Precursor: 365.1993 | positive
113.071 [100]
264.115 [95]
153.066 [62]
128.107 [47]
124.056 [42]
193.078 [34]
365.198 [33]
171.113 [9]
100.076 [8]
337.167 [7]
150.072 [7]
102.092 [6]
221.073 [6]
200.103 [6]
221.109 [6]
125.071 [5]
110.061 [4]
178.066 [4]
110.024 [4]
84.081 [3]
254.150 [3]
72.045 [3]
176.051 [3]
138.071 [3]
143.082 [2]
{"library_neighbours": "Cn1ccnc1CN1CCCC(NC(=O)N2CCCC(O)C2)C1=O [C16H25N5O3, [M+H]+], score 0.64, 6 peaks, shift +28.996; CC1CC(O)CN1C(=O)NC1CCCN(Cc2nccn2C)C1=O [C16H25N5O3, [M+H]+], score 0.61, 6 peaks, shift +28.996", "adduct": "[M+H]+", "candidate_formulas": "C19H29N2O3P (+1.2 ppm), C18H25FN4O3 (+2.6 ppm), C16H27F3N4S (+3.2 ppm), C18H25F5N2 (-4.9 ppm), C12H26FN8O2P (+5.5 ppm); 47 CHNOPSFCl formulas within 10 ppm", "formula": "C18H25FN4O3", "smiles": "O=C(NCCN1CCCOCC1)NC1CCN(c2ccccc2F)C1=O", "name": "3-[1-(2-fluorophenyl)-2-oxopyrrolidin-3-yl]-1-[2-(1,4-oxazepan-4-yl)ethyl]urea", "instrument": "Bruker timsTOF Pro 2", "collision_energy": "40 eV", "ccs": "176.9"}
